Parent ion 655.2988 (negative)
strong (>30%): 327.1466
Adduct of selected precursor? [2M-H]-. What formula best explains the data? C17H20N4O3. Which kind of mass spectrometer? Bruker timsTOF Pro 2. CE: 20 eV. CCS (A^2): 273.2.
